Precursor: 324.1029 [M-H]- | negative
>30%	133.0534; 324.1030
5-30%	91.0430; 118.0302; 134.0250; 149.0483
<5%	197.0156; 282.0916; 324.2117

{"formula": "C14H19N3O4S", "fragments": "133.0534 C8H7NO-, 118.0302 C7H4NO-, 91.0430 C6H5N-", "rdbe": "7", "smiles": "C(C)(=O)Nc1ccc(S(=O)(=O)N2CCN(C(C)=O)CC2)cc1", "instrument": "Bruker timsTOF Pro 2", "collision_energy": "stepped 20/40/60 eV", "ccs": "178.1"}
